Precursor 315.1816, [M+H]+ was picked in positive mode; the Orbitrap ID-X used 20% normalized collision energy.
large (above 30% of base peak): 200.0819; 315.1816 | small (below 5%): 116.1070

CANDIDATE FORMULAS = C17H22N4O2 (+0.2 ppm), C8H24FN8O2P (-0.2 ppm), C14H26ClF3N2 (+2.1 ppm), C9H26N6O4S (+2.2 ppm), C11H28Cl2N6 (-2.9 ppm); 14 CHNOPSFCl formulas within 5 ppm
FORMULA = C17H22N4O2
PRECURSOR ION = C17H23N4O2+
SMILES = Cn1ccnc1-c1cccc(NC(=O)N2CCCC(CO)C2)c1
